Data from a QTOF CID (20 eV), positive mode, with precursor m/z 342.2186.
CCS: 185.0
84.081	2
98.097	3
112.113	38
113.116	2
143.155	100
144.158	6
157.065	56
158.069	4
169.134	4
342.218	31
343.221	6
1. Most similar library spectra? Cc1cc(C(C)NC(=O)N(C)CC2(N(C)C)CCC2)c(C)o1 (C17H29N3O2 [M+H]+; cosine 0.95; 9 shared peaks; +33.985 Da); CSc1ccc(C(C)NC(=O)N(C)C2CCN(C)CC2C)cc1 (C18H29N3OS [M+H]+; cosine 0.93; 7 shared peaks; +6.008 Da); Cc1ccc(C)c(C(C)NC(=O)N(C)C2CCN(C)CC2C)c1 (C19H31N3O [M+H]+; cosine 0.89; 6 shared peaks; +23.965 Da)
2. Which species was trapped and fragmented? [M+H]+
3. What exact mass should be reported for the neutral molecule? 341.2103
4. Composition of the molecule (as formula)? C20H27N3O2
5. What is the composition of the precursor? C20H28N3O2+
6. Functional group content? tertiary amine; urea; benzene ring; furan
7. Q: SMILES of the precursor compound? CN(CC1(N(C)C)CCC1)C(=O)NC(c1ccccc1)c1ccco1
